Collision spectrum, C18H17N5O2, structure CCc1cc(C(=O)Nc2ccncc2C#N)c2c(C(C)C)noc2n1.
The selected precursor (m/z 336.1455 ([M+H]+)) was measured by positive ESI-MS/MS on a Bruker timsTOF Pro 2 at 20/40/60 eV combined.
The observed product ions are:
w, up to 5%: [77.0388,106.0655,116.0502,130.0659,134.0602,144.0810,145.0765 [C9H9N2+],146.0842 [C9H10N2+],189.1030 [C11H13N2O+],202.0744]
m, 5 to 30%: [121.0404 [C6H5N2O+],173.0718 [C10H9N2O+],174.0768,177.0667 [C9H9N2O2+],199.0872 [C12H11N2O+]]
s, over 30%: [217.0981 [C12H13N2O2+],336.1459 [C18H18N5O2+]]
Collision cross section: 192.0
